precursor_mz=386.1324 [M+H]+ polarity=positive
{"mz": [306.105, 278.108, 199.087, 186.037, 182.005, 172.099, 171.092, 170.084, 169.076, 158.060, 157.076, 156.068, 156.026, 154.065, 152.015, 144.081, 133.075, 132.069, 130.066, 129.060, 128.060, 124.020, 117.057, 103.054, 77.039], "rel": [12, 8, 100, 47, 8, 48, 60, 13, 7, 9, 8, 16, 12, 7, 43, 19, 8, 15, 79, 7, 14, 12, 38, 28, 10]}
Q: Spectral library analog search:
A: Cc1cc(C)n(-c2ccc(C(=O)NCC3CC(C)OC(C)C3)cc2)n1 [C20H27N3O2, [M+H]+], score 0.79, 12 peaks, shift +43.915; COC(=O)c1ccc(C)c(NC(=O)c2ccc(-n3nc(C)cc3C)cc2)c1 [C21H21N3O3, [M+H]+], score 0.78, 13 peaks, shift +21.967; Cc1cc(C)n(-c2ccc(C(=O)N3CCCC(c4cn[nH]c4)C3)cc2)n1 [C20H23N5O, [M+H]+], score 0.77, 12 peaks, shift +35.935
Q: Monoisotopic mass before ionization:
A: 385.1238
Q: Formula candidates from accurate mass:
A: C11H22F2N7O2PS (-2.6 ppm), C20H17F2N3O3 (+3.4 ppm), C14H27NO7S2 (+5.8 ppm); 120 CHNOPSFCl formulas within 10 ppm
Q: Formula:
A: C20H17F2N3O3
Q: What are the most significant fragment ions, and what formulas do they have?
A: 199.087 C12H11N2O+, 186.037 C8H6F2NO2+, 172.099 C11H12N2+
Q: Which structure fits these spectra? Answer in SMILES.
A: COC(=O)c1cc(NC(=O)c2ccc(-n3nc(C)cc3C)cc2)c(F)cc1F
Q: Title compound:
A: methyl 5-[4-(3,5-dimethyl-1H-pyrazol-1-yl)benzamido]-2,4-difluorobenzoate
Q: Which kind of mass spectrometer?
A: Bruker timsTOF Pro 2
Q: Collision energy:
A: 60 eV
Q: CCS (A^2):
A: 182.6
